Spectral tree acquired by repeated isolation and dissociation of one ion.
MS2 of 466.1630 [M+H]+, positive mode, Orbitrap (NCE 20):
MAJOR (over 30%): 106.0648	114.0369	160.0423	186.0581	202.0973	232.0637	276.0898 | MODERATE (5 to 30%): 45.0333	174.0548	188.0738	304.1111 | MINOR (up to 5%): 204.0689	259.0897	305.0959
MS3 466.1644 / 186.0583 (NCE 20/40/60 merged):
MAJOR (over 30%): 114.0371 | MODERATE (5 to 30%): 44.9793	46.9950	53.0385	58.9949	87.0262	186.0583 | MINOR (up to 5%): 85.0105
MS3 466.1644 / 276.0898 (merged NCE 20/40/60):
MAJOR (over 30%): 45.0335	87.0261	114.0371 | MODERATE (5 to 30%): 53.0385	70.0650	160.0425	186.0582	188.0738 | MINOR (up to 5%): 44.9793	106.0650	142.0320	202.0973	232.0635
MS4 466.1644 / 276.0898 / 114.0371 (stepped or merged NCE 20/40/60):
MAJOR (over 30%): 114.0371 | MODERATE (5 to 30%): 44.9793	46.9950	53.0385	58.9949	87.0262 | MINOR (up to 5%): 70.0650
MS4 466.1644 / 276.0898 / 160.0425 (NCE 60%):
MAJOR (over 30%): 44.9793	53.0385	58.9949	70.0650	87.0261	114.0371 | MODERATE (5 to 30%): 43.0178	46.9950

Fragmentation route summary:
C21H28N3O7S+, minus C13H16N2O5 gives C8H12NO2S+
C21H28N3O7S+, minus C10H10N2O2 gives C11H18NO5S+, minus C6H10O5 gives C5H8NS+
C21H28N3O7S+, minus C10H10N2O2 gives C11H18NO5S+, minus C5H8O3 gives C6H10NO2S+
What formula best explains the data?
C21H27N3O7S
Identify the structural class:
Beta lactams
2D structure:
CCOC(=O)OC(C)OC(=O)C1N2C(=O)C(NC(=O)C(N)c3ccccc3)C2SC1(C)C
Library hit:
bacampicillin
